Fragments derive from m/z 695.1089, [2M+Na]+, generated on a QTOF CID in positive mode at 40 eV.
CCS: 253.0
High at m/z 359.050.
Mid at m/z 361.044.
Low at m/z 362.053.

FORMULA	C15H16N2O3S2
